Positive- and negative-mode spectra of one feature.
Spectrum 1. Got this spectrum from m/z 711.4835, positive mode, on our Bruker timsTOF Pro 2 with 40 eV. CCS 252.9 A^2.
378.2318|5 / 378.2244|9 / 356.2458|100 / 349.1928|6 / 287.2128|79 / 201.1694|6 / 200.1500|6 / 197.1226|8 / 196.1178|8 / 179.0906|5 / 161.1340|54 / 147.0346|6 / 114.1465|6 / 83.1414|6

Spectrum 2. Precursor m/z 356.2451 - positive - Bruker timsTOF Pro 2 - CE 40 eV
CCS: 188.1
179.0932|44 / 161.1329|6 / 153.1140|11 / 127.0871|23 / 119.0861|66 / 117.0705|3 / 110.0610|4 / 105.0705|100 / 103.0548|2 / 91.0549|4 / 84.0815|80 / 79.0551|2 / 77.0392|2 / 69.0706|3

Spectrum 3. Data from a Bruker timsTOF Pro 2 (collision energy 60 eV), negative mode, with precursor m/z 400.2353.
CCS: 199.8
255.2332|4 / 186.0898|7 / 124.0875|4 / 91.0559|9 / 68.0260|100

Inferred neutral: 355.2381 from 711.4835 as [2M+H]+, 355.2378 from 356.2451 as [M+H]+, 355.2371 from 400.2353 as [M+HCOO]-
Q: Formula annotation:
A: C20H29N5O
Q: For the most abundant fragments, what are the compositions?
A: from the [M+H]+ precursor, 179.0932 C8H11N4O+; 153.1140 C7H13N4+; 127.0871 C6H11N2O+; 105.0705 C8H9+; 84.0815 C5H10N+
Q: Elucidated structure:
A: Cc1cccc(C(NC(=O)N2CCCC(n3cncn3)C2)C(C)(C)C)c1
